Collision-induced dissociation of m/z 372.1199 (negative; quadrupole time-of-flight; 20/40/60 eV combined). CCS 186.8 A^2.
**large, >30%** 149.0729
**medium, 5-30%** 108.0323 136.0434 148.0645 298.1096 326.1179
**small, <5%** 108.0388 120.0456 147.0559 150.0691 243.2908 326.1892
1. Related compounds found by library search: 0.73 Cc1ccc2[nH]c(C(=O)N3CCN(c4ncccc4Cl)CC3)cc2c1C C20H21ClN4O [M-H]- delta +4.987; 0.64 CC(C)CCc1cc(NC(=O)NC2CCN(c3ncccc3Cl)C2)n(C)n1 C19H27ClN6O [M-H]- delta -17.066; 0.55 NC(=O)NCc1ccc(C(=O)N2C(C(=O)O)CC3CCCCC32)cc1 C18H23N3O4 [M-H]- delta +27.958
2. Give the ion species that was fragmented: [M+HCOO]-
3. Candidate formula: C17H17N3O4
4. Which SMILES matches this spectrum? O1c2ncccc2N(C(=O)COc2ccc(C(N)=O)cc2)CC1C
